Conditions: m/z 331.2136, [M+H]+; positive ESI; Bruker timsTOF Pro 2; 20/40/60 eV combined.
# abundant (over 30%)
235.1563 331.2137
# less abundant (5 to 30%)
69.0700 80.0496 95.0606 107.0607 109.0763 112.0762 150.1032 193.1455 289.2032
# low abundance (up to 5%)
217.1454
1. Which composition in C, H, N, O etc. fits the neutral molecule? C18H26N4O2
2. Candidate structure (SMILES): CC(=O)N1CCN(Cc2cccc(NC(=O)C3CCCC3)n2)CC1
3. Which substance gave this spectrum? N-{6-[(4-acetylpiperazin-1-yl)methyl]pyridin-2-yl}cyclopentanecarboxamide
